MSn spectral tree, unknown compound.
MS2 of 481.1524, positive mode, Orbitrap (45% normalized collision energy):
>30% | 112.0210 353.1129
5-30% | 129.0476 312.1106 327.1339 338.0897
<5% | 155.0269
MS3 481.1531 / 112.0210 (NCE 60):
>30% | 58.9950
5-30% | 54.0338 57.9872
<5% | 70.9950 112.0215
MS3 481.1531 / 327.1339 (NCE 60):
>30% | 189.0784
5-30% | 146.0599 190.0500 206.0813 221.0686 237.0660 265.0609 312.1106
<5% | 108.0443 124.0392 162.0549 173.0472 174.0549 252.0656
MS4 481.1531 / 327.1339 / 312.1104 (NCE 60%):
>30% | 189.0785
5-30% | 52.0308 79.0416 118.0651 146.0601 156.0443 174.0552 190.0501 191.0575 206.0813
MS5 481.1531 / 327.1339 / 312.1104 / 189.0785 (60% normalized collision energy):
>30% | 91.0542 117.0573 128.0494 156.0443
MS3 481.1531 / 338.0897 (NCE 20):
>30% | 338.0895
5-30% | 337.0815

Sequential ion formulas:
C24H25N4O5S+, minus C19H19N3O5 gives C5H6NS+
C24H25N4O5S+, minus C6H6N2OS gives C18H19N2O4+, minus CH3 gives C17H16N2O4+, minus C6H5NO2 gives C11H11NO2+
C24H25N4O5S+, minus C6H11N2S gives C18H14N2O5+
Adduct: [M+H]+
Which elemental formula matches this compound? C24H24N4O5S
Identify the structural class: Ethers
Which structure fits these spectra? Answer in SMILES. COc1cc(Oc2ccnc3cc(OC)c(OC)cc23)ccc1NC(=O)NC(C)c1nccs1
